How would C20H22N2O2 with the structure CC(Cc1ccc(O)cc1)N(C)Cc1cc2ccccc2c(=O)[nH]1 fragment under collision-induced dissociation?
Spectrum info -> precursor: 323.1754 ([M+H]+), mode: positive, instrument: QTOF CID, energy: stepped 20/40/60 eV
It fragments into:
[77.0396, 84] = C6H5+, [79.0552, 24] = C6H7+, [103.0549, 181] = C8H7+, [107.0500, 777] = C7H7O+, [130.0659, 60] = C9H8N+, [131.0502, 327] = C9H7O+, [135.0813, 327] = C9H11O+, [158.0609, 946] = C10H8NO+, [164.1078, 22] = C10H14NO+, [189.1030, 325] = C11H13N2O+, [274.1227, 22] = C19H16NO+, [292.1344, 30] = C19H18NO2+, [323.1760, 1000] = C20H23N2O2+
Ion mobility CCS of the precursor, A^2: 174.1
